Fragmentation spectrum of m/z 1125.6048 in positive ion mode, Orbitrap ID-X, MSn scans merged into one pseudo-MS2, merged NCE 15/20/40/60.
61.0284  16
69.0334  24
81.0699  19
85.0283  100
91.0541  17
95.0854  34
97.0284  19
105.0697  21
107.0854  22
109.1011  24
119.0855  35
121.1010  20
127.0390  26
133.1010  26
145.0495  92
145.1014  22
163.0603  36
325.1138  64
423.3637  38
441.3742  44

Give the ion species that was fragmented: [M+H]+. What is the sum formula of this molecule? C54H92O24. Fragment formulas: 325.1138 C12H21O10+; 163.0603 C6H11O5+; 145.0495 C6H9O4+; 127.0390 C6H7O3+; 97.0284 C5H5O2+; 85.0283 C4H5O2+; 69.0334 C4H5O+; 61.0284 C2H5O2+. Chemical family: Lipids and lipid-like molecules > Steroids and steroid derivatives > Steroidal glycosides. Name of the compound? Mogroside IV-A. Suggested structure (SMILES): CC(CCC(OC1OC(COC2OC(CO)C(O)C(O)C2O)C(O)C(O)C1O)C(C)(C)O)C1CCC2(C)C3CC=C4C(CCC(OC5OC(COC6OC(CO)C(O)C(O)C6O)C(O)C(O)C5O)C4(C)C)C3(C)C(O)CC12C. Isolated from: Siraitia grosvenorii.
